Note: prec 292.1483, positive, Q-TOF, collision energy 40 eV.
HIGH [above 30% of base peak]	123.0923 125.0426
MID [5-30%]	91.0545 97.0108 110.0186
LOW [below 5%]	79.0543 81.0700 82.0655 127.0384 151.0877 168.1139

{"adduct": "[M+H]+", "precursor_ion": "C15H22N3OS+", "fragments": "125.0426 C7H9S+; 123.0923 C7H11N2+; 97.0108 C5H5S+", "formula": "C15H21N3OS", "rdbe": "7", "smiles": "CCc1ccc(CNC(=O)Cc2c(C)nn(C)c2C)s1"}
